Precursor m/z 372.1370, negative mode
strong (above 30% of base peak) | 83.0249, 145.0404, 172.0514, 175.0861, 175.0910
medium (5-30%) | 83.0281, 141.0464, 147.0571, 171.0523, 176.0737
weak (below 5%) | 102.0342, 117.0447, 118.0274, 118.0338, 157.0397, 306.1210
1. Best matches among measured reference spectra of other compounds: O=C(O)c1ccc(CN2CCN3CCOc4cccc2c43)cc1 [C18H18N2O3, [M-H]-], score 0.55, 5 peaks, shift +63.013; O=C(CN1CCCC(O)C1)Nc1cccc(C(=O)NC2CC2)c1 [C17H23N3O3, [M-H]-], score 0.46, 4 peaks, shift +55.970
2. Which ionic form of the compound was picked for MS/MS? [M+HCOO]-
3. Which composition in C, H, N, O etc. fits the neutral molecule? C18H18FN3O2
4. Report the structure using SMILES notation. N#Cc1ccc(F)c(CNC(=O)NC(CO)Cc2ccccc2)c1
5. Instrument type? Bruker timsTOF Pro 2
6. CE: 40 eV
7. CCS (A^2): 190.2
